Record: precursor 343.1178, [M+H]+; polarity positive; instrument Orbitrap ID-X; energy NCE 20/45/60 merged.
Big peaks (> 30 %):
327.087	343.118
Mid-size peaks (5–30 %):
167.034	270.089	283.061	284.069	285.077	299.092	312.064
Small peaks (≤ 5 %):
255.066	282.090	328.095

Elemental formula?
C19H18O6
Which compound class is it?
Flavonoids / O-methylated flavonoids
What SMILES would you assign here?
COc1cc(OC)c2c(=O)cc(-c3ccc(OC)c(OC)c3)oc2c1
Record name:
5,7,3',4'-Tetramethoxyflavone
